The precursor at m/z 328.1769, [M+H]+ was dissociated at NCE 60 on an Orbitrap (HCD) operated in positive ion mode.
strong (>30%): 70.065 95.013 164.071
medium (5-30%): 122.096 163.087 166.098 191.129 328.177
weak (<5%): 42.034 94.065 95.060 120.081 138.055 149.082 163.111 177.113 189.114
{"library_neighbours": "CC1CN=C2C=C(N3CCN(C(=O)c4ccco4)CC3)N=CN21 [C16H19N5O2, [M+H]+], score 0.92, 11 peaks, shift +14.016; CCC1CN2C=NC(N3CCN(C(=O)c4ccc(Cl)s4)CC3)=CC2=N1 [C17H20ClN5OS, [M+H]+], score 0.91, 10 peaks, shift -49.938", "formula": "C17H21N5O2", "precursor_ion": "C17H22N5O2+", "diagnostic_ions": "70.065 = pyrrolinium (proline/pyrrolidine immonium)", "rdbe": "10", "smiles": "O=C(c1ccco1)N1CCN(c2cnnc(N3CCCC3)c2)CC1"}
